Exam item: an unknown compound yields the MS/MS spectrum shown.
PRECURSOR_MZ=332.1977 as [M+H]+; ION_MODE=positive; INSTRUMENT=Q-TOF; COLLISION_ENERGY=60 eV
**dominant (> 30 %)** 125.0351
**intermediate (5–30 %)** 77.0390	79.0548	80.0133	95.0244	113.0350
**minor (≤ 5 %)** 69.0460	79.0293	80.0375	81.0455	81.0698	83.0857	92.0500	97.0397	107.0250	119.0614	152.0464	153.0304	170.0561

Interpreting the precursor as [M+H]+ gives M = 332.1977 - 1.0073, i.e. 331.1904 Da.
Even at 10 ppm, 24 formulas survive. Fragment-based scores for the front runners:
C18H25N3O3 +2.5 ppm, 100%
C12H26N7O2P +5.6 ppm, 100%
C11H22FN9O2 +7.2 ppm, 100%
Equal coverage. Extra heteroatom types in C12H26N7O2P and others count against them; C18H25N3O3 stands (+2.5 ppm, RDBE 8).
What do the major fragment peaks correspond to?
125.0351 C5H5N2O2+, loss of C13H21NO
113.0350 C4H5N2O2+, loss of C14H21NO
107.0250 C5H3N2O+, loss of C13H23NO2
95.0244 C4H3N2O+, loss of C14H23NO2
83.0857 C6H11+, loss of C12H15N3O3
81.0455 C4H5N2+, loss of C14H21NO3
80.0133 C4H2NO+, loss of C14H24N2O2
79.0548 C6H7+, loss of C12H19N3O3
77.0390 C6H5+, loss of C12H21N3O3
Each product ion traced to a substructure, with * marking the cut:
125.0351 *Cn1cc(C(=O)O*)cn1
113.0350 *OC(=O)c1cnn(*)c1
95.0244 *C(=O)c1cnn(*)c1
83.0857 *C1CCCCC1
So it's O=C(Cn1cc(C(=O)OC2(C3CC3)CC2)cn1)NC1CCCCC1, which fits C18H25N3O3.
